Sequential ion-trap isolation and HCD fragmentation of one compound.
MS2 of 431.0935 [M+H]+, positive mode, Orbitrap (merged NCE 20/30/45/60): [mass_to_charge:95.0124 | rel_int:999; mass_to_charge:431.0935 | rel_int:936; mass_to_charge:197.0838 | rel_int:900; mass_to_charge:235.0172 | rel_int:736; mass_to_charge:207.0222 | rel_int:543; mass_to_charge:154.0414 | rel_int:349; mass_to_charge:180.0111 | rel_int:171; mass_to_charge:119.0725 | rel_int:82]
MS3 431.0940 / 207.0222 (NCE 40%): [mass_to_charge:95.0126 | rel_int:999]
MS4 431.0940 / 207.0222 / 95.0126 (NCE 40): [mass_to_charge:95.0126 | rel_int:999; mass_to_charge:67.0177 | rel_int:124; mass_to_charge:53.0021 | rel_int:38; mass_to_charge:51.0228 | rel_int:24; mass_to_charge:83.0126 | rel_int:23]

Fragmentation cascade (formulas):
C20H20ClN4O3S+, minus C11H13ClN2O gives C9H7N2O2S+, minus C4H4N2S gives C5H3O2+
Q: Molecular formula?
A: C20H19ClN4O3S
Q: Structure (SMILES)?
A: O=C(Nc1nc(CC(=O)N2CCN(c3cccc(Cl)c3)CC2)cs1)c1ccco1
